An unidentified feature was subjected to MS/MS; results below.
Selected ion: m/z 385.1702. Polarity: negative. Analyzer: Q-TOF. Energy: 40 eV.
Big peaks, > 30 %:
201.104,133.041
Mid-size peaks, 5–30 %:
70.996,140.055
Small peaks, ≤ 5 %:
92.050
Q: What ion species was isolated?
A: [M-H]-
Q: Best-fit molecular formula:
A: C20H26N4O2S
Q: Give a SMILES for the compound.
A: Cc1nc(C(C)C)sc1C(=O)Nc1ccccc1N1CCC(C(N)=O)CC1
